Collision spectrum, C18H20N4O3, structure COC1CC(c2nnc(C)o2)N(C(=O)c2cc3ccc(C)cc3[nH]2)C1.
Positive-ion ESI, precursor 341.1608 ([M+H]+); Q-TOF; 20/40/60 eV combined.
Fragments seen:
103.0547: 21, 130.0658: 15 C9H8N+, 158.0612: 100 C10H8NO+, 257.1290: 6 C15H17N2O2+, 341.1622: 3 C18H21N4O3+
